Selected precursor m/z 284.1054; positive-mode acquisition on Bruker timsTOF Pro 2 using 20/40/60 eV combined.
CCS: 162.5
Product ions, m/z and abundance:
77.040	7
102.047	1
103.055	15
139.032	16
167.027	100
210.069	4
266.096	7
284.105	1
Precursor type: [M+H]+
Formula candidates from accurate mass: C14H18ClNO3 (+2.1 ppm), C10H16F3N3OS (+5.3 ppm), C17H14FNO2 (-9.7 ppm); 30 CHNOPSFCl formulas within 10 ppm
Elemental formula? C14H18ClNO3
Major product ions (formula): 266.096 C14H17ClNO2+, 210.069 C11H13ClNO+, 167.027 C9H8ClO+, 139.032 C8H8Cl+, 103.055 C8H7+, 77.040 C6H5+
Which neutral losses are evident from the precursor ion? H2O (water) to 266.096
Can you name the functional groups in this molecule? carboxylic acid, amide, benzene ring, aryl chloride
Translate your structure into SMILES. Cc1cc(Cl)c(C(=O)NC(C)C(C)C(=O)O)cc1C
Identify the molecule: 3-[(2-chloro-4,5-dimethylphenyl)formamido]-2-methylbutanoic acid
